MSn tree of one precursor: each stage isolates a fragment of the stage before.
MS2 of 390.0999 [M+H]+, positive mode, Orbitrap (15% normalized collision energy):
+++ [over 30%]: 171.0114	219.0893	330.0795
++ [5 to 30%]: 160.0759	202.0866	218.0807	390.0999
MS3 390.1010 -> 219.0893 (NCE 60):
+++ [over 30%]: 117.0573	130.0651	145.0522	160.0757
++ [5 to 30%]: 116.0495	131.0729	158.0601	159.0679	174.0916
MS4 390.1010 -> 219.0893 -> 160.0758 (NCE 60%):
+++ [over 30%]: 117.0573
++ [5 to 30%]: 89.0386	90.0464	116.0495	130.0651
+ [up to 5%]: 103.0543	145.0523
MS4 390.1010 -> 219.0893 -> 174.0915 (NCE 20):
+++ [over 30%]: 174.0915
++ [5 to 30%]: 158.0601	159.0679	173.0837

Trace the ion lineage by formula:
C19H20NO6S+ -(C7H7O3S)-> C12H13NO3+ -(C2H3O2)-> C10H10NO+
C19H20NO6S+ -(C7H7O3S)-> C12H13NO3+ -(CHO2)-> C11H12NO+
formula: C19H19NO6S
class: Indoles and derivatives / Indolyl carboxylic acids and derivatives
smiles: COc1ccc(S(=O)(=O)n2cc(CCC(=O)O)c3cc(OC)ccc32)cc1
name: Indeglitazar
